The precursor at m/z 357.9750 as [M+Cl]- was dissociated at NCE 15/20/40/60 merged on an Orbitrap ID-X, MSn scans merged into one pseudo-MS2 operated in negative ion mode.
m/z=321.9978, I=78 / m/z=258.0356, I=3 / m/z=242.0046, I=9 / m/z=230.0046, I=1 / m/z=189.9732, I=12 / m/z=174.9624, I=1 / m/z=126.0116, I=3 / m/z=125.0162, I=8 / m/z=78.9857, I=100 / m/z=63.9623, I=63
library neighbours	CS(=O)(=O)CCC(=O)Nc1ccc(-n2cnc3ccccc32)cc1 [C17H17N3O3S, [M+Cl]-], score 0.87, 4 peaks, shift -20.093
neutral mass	323.0053
candidate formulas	C11H6ClN5O5 (-0.5 ppm), C11H14ClNO4S2 (+1.0 ppm), C11H9Cl2F2N3O2 (+5.0 ppm); 43 CHNOPSFCl formulas within 5 ppm
formula	C11H14ClNO4S2
fragments	321.9978 C11H13ClNO4S2-, 78.9857 CH3O2S-, 63.9623 O2S-
neutral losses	ClH (hydrogen chloride) to 321.9978
smiles	CC1(NS(=O)(=O)c2ccc(Cl)cc2)CCS(=O)(=O)C1
